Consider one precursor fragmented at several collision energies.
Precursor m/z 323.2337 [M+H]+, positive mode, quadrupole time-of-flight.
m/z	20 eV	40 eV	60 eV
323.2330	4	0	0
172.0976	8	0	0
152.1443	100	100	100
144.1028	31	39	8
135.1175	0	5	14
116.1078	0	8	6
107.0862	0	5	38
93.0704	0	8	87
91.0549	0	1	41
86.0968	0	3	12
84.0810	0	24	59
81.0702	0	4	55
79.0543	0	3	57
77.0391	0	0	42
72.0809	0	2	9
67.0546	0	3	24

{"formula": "C18H30N2O3", "smiles": "C1N(C(=O)C(NC(=O)COC)C(C)C)CCCC12CC=CCC2"}
